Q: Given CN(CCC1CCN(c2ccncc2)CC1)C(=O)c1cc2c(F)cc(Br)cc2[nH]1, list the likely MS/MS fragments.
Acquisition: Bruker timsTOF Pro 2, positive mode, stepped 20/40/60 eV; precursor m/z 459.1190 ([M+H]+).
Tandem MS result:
95.0609 4 C5H7N2+
107.0606 3 C6H7N2+
126.1279 7 C8H16N+
189.1393 15
220.1818 100
459.1193 41 C22H25BrFN4O+
CCS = 191.6
